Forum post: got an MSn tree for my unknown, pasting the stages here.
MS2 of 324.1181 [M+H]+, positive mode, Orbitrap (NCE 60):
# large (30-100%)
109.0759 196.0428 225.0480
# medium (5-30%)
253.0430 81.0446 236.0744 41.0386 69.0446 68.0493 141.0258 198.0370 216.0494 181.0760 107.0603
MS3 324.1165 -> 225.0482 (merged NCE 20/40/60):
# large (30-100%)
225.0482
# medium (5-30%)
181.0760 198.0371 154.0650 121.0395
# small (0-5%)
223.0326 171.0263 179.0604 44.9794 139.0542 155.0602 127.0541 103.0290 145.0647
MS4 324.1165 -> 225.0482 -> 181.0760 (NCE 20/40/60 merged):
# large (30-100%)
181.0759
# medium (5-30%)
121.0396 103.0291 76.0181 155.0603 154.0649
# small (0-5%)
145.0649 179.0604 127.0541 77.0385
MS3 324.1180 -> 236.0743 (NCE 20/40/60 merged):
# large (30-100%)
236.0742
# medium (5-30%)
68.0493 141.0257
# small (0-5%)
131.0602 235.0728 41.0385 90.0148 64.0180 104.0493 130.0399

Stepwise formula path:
C13H13F3N7+ -(C3H5FN2)-> C10H8F2N5+
Formula	C13H12F3N7
Smiles	FC(F)(F)c1nnc2ccc(N3CC(Cn4ccnc4)C3)nn12
